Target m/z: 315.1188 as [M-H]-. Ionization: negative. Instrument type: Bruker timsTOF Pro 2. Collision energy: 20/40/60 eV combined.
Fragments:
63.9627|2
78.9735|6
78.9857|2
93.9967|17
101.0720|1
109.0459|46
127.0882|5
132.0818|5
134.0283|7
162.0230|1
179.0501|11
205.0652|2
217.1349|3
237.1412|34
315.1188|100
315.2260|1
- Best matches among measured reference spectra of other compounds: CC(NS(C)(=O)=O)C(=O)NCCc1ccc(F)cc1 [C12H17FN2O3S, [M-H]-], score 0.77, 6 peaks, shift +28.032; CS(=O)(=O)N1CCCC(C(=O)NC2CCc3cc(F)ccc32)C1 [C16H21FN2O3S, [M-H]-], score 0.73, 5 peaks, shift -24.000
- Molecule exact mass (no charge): 316.1257
- Possible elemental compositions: C12H15F3N6O (+0.4 ppm), C14H21FN2O3S (+1.2 ppm), C12H26FO4PS (-4.0 ppm), C13H24Cl2F2N2 (-7.5 ppm); 52 CHNOPSFCl formulas within 10 ppm
- Formula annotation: C14H21FN2O3S
- Determine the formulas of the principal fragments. 237.1412 C13H18FN2O-, 109.0459 C7H6F-, 93.9967 CH4NO2S-
- Which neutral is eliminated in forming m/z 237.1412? CH2O2S
- Which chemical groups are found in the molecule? amide, sulfonamide, benzene ring, aryl fluoride
- Best-matching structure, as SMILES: CC(Cc1ccccc1F)NC(=O)C(C)(C)NS(C)(=O)=O
- What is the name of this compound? N-[1-(2-fluorophenyl)propan-2-yl]-2-methanesulfonamido-2-methylpropanamide
